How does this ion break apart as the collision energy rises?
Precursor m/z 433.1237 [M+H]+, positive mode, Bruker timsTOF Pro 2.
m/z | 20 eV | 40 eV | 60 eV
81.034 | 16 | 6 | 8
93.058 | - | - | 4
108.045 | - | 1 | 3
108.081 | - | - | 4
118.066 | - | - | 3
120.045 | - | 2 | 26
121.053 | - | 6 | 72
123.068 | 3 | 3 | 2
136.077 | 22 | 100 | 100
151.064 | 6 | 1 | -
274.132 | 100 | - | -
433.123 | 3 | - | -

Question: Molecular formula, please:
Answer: C21H21FN2O5S
Question: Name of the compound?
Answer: N-[(furan-2-yl)methyl]-2-[N-(2-methoxyphenyl)-4-fluorobenzenesulfonamido]-N-methylacetamide
Question: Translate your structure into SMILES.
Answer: COc1ccccc1N(CC(=O)N(C)Cc1ccco1)S(=O)(=O)c1ccc(F)cc1
